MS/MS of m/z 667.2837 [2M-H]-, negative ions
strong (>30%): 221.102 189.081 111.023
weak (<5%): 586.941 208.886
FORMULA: C16H19FN4O3
GROUPS: amide, methoxy, benzene ring, pyrrolidine, aryl fluoride
SMILES: COC1CC(c2ncn[nH]2)N(C(=O)CCOc2ccc(F)cc2)C1
INSTRUMENT: Bruker timsTOF Pro 2
COLLISION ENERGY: 60 eV
CCS: 244.3
